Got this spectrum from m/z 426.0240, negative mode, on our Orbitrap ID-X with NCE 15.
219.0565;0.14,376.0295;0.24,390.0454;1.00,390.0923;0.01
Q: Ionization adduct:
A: [M+Cl]-
Q: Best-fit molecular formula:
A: C18H12ClF2N3O3
Q: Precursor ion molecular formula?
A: C18H12Cl2F2N3O3-
Q: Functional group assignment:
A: amide; methoxy; benzene ring; aryl fluoride; aryl chloride
Q: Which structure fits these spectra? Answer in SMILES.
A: COc1cc(=O)n(-c2ccc(F)cc2)nc1C(=O)Nc1ccc(F)c(Cl)c1
